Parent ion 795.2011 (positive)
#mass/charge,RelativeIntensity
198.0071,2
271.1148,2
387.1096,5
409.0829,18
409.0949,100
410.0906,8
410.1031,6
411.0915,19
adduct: [2M+Na]+
formula: C18H18N4O4S
instrument: Bruker timsTOF Pro 2
collision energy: 40 eV
ccs: 277.4
